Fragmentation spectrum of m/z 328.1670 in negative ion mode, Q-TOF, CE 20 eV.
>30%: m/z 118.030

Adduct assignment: [M-H]-
Formula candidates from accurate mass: C18H23N3O3 (+1.0 ppm), C16H28NO4P (-4.0 ppm), C14H29ClFNO4 (-8.0 ppm); 36 CHNOPSFCl formulas within 10 ppm
Top-ranked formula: C18H23N3O3
What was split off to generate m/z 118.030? C11H18N2O2
Connectivity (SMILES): CCCC(=O)N1CCC(C(=O)NCc2noc3ccccc23)CC1
